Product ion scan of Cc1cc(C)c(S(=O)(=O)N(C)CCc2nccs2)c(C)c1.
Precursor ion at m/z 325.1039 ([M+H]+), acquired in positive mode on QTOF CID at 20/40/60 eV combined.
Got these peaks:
<5%: 77.0397	93.0711	98.0067	100.0219	115.0553	141.0490	147.0926	282.0625
5-30%: 91.0554	99.0146	103.0554	104.0630	112.0227	117.0709	183.0485	226.0907
>30%: 119.0866	205.0112	325.1047
